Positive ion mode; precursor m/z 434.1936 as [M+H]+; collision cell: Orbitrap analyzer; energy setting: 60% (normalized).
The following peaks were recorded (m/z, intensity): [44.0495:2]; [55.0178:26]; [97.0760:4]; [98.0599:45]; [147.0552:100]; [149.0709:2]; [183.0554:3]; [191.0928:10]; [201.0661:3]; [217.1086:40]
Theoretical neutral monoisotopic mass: 433.1862
Interpret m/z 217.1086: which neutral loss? C11H11N3O2
What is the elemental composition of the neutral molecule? C22H23N7O3
Enter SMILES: O=C(CCn1cnc2ccccc2c1=O)NCCn1nc(-n2nc(C)cc2C)ccc1=O
